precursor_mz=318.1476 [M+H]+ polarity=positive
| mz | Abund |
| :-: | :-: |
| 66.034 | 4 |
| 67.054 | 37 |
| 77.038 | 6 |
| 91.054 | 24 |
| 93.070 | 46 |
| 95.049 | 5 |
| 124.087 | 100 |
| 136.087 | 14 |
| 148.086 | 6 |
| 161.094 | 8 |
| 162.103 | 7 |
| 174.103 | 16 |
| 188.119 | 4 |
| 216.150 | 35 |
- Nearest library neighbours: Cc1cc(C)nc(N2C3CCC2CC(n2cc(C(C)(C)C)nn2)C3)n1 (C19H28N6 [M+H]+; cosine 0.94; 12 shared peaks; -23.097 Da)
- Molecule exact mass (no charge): 317.1407
- Molecular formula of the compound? C16H20ClN5
- Fragment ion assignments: 216.150 C13H18N3+, 174.103 C10H12N3+, 161.094 C9H11N3+, 136.087 C7H10N3+, 124.087 C6H10N3+, 93.070 C7H9+, 91.054 C7H7+, 67.054 C5H7+
- Write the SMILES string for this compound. Cc1ncnc(N2C3CCC2CC(n2cc(Cl)cn2)C3)c1C
- MS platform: Orbitrap ID-X
- CE: NCE 60%
